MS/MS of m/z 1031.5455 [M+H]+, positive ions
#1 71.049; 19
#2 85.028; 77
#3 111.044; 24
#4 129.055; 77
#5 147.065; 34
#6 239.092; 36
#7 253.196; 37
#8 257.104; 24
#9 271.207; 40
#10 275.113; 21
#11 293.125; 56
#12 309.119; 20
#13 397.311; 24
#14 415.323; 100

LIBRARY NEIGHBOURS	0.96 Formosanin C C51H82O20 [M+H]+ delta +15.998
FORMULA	C51H82O21
FRAGMENTS	147.065 C6H11O4+; 129.055 C6H9O3+; 111.044 C6H7O2+; 85.028 C4H5O2+; 71.049 C4H7O+
NAME	Pseudoprotodioscin
SMILES	OC1C(O)C(C)OC(OC2C(CO)OC(OC3CCC4(C)C(=CCC5C4CCC4(C)C5CC5OC(CCC(C)COC6OC(CO)C(O)C(O)C6O)=C(C)C54)C3)C(OC3OC(C)C(O)C(O)C3O)C2O)C1O
REPORTED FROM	Smilax china, Dioscorea panthaica, Smilax stans, Asparagus cochinchinensis and others
INSTRUMENT	Orbitrap ID-X
COLLISION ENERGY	NCE 15%
